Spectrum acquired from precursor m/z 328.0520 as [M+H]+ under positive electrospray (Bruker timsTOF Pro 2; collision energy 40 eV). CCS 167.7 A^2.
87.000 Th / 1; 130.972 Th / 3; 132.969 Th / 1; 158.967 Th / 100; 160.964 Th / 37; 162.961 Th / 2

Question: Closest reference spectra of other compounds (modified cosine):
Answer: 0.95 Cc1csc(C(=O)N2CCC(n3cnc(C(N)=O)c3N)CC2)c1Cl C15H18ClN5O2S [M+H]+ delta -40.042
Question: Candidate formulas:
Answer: C10H17NO7S2 (+0.2 ppm), C13H14ClN3O3S (+0.9 ppm), C10H12ClF2N3O5 (+4.2 ppm); 88 CHNOPSFCl formulas within 10 ppm
Question: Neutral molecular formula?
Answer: C13H14ClN3O3S
Question: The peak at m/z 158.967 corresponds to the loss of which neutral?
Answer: C7H11N3O2
Question: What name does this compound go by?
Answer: 4-(3-chloro-4-methylthiophene-2-carbonyl)-3-(3-methyl-1,2,4-oxadiazol-5-yl)morpholine
Question: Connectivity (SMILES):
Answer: Cc1noc(C2COCCN2C(=O)c2scc(C)c2Cl)n1
